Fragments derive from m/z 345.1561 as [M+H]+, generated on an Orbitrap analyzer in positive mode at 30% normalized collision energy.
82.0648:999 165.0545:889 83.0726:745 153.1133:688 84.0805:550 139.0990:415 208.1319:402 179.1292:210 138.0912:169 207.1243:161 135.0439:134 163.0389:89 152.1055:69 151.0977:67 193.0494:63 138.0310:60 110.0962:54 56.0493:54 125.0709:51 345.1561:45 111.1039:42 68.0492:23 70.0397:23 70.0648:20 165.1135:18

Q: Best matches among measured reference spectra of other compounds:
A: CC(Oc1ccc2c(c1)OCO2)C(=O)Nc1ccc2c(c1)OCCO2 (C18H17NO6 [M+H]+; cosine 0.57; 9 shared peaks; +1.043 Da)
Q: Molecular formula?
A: C17H20N4O4
Q: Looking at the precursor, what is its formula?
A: C17H21N4O4+
Q: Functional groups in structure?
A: amide; benzene ring; piperidine
Q: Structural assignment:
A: CC(Oc1ccc2c(c1)OCO2)C(=O)N1CCC(n2nccn2)CC1
